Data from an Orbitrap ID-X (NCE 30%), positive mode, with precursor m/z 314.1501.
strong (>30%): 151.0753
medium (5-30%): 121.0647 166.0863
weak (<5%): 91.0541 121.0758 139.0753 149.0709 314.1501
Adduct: [M+H]+
Formula: C17H19N3O3
Name: 6-Cyclopropyl-N-[(2,4-dimethoxyphenyl)methyl]pyrimidine-4-carboxamide
Smiles: c1(OC)ccc(CNC(=O)c2cc(C3CC3)ncn2)c(OC)c1
